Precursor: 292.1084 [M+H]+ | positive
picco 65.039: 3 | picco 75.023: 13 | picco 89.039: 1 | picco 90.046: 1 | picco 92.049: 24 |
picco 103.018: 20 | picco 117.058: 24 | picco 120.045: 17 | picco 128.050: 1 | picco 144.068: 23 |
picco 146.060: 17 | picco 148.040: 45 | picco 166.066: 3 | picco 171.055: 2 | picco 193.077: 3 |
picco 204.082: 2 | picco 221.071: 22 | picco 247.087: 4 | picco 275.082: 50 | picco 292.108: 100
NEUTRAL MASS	291.1008
CANDIDATE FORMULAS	C17H13N3O2 (+1.2 ppm), C14H17ClF3N (+3.3 ppm), C8H19ClFN3O5 (+4.8 ppm); 34 CHNOPSFCl formulas within 10 ppm
FORMULA	C17H13N3O2
FRAGMENTS	275.082 C17H11N2O2+; 148.040 C8H6NO2+; 144.068 C9H8N2+; 103.018 C7H3O+; 92.049 C6H6N+
NAME	N1-(quinolin-5-yl)benzene-1,3-dicarboxamide
SMILES	NC(=O)c1cccc(C(=O)Nc2cccc3ncccc23)c1
INSTRUMENT	Bruker timsTOF Pro 2
COLLISION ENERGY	20/40/60 eV combined
CCS	174.7
